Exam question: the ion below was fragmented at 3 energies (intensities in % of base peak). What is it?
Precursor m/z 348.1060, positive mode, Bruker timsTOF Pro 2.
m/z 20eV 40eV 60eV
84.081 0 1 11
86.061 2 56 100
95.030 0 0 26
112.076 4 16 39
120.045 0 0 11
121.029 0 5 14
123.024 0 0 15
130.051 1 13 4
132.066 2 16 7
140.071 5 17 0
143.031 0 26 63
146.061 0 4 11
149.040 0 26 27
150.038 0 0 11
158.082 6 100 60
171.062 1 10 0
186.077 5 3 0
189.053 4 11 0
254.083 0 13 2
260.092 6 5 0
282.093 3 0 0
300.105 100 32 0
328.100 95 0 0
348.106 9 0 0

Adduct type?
[M+H]+
Neutral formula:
C15H16F3NO5
Proposed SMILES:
CC(Oc1ccccc1C(F)(F)F)C(=O)N1CCOC(C(=O)O)C1
